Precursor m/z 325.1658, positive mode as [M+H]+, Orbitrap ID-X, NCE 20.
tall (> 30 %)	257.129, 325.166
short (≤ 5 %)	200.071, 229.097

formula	C18H20N4O2
smiles	Cc1ccc(-c2cc(CC(=O)NCCCn3ccnc3)no2)cc1
